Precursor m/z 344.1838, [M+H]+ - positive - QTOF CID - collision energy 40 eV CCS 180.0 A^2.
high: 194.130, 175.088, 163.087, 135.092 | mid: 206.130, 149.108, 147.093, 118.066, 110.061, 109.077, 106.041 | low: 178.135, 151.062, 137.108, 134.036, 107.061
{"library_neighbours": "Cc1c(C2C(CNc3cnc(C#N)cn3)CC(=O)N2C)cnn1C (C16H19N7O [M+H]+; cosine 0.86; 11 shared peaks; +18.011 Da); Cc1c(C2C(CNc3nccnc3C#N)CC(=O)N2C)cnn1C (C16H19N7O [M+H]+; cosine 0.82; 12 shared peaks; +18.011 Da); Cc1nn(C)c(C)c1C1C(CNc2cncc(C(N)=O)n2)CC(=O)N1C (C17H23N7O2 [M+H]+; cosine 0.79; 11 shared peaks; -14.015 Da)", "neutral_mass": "343.1757", "candidate_formulas": "C11H24F3N7S (-0.2 ppm), C10H27Cl2N9 (-0.4 ppm), C14H30ClNO6 (+1.0 ppm), C16H21N7O2 (+2.5 ppm), C15H26ClN5O2 (-2.9 ppm); 41 CHNOPSFCl formulas within 10 ppm", "formula": "C16H21N7O2", "fragments": "206.130 C11H16N3O+, 194.130 C10H16N3O+, 175.088 C10H11N2O+, 163.087 C9H11N2O+, 149.108 C9H13N2+, 147.093 C9H11N2+, 135.092 C8H11N2+, 110.061 C6H8NO+", "smiles": "c1(C2C(CNc3cncc(C(N)=O)n3)CC(=O)N2C)cnn(C)c1C"}
